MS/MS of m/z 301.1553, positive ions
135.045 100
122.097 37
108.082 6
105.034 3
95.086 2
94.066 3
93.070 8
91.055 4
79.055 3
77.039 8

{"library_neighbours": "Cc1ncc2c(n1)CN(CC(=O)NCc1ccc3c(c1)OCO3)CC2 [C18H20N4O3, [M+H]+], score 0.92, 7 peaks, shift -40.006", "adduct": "[M+H-H2O]+", "formula": "C17H22N2O4", "groups": "amide, alcohol, tertiary amine, benzene ring, pyrrolidine", "smiles": "C(C(=O)NCc1ccc2c(c1)OCO2)N1CCC(O)(C2CC2)C1", "instrument": "Bruker timsTOF Pro 2", "collision_energy": "40 eV", "ccs": "178.6"}
